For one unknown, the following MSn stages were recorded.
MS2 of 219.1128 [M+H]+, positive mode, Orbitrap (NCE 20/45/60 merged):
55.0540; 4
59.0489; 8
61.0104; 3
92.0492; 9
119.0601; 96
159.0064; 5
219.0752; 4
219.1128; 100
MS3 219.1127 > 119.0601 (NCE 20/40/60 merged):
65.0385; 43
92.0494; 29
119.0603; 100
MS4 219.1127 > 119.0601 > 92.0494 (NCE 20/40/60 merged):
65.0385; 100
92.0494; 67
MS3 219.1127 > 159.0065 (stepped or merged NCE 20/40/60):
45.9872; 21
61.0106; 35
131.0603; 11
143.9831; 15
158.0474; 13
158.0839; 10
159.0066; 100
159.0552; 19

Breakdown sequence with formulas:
C12H15N2O2+ -(C5H8O2)-> C7H7N2+ -(CHN)-> C6H6N+
Anyone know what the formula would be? C12H14N2O2. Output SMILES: CC(C)C(C(=O)O)n1cnc2ccccc21.
